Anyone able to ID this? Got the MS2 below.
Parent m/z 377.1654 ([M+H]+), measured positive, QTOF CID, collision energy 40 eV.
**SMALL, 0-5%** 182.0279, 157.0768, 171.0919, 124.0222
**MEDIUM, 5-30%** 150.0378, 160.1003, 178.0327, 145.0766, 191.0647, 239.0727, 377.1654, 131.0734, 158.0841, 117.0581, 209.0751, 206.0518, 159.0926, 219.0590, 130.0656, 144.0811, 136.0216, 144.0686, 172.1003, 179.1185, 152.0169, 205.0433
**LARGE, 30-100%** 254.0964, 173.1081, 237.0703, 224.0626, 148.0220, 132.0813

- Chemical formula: C18H24N4O3S
- Connectivity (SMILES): c1(CN2CCN(c3ccccc3S(N)(=O)=O)CC2)noc2c1CCCC2
